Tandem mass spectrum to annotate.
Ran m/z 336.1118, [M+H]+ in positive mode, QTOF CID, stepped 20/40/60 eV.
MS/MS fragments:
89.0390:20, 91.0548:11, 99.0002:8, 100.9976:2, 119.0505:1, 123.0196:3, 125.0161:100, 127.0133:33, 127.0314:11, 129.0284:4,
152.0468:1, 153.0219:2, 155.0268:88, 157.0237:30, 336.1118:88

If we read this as [M+H]+, the neutral should be 336.1118 - 1.0073 = 335.1045 Da.
Accurate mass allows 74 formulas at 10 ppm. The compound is C16H18ClN3O3 (+2.5 ppm, 9 rings plus double bonds).
Subformula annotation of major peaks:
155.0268 C8H8ClO+, loss of C8H11N3O2
127.0314 C7H8Cl+, loss of C9H11N3O3
125.0161 C7H6Cl+, loss of C9H13N3O3; chlorobenzyl
99.0002 C5H4Cl+, loss of C11H15N3O3
91.0548 C7H7+, loss of C9H12ClN3O3; benzyl/tropylium
89.0390 C7H5+, loss of C9H14ClN3O3
Rough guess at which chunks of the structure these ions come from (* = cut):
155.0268 *Cc1cc(Cl)ccc1OC
127.0314 *Cc1cc(Cl)ccc1*
125.0161 *Cc1cc(Cl)ccc1*
Conclusion: N-[(5-chloro-2-methoxyphenyl)methyl]-6-oxo-1-propyl-1,6-dihydropyridazine-3-carboxamide, C16H18ClN3O3, C(C)Cn1nc(C(=O)NCc2cc(Cl)ccc2OC)ccc1=O.
